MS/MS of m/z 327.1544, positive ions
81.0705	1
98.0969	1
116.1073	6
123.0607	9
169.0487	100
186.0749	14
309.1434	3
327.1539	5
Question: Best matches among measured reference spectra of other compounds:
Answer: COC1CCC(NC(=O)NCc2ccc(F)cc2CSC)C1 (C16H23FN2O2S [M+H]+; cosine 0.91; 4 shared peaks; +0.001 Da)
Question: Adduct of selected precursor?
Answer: [M+H]+
Question: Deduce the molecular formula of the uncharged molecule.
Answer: C16H23FN2O2S
Question: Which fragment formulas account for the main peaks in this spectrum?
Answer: 186.0749 C9H13FNS+, 169.0487 C9H10FS+, 123.0607 C8H8F+
Question: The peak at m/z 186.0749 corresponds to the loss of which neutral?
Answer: C7H11NO2
Question: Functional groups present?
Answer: alcohol, urea, thioether, benzene ring, aryl fluoride
Question: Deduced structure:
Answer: CSCc1cc(F)ccc1CNC(=O)NCC1CCC(O)C1
Question: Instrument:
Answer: Bruker timsTOF Pro 2
Question: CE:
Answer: 20 eV
Question: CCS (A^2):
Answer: 177.0
